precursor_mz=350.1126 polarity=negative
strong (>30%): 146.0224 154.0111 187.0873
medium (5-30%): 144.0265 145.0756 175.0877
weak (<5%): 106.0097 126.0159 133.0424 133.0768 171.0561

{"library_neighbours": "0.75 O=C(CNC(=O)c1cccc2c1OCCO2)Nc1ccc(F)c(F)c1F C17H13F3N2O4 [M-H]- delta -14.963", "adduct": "[M-H]-", "formula": "C17H16F3N3O2", "smiles": "CC(=O)Nc1cccc(NC(C)C(=O)Nc2ccc(F)c(F)c2F)c1", "instrument": "Bruker timsTOF Pro 2", "collision_energy": "40 eV", "ccs": "185.9"}
